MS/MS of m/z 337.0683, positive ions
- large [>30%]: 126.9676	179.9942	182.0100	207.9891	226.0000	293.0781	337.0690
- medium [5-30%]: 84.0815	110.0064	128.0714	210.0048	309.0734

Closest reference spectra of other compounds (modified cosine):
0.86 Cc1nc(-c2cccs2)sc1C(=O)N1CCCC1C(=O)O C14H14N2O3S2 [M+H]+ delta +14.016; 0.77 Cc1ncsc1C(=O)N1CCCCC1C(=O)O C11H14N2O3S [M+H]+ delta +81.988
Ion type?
[M+H]+
What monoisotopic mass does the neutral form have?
336.0602
Possible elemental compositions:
C15H14ClFN4S (-0.4 ppm), C15H16N2O3S2 (+2.3 ppm), C10H18ClFO9 (-3.9 ppm), C12H17F5OS2 (-9.1 ppm); 113 CHNOPSFCl formulas within 10 ppm
Elemental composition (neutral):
C15H16N2O3S2
Hallmark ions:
84.0815 = tetrahydropyridinium (piperidine type)
Assigned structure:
Cc1nc(-c2cccs2)sc1C(=O)N1CCCCC1C(=O)O
Instrument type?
Bruker timsTOF Pro 2
Energy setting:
40 eV
CCS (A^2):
176.9
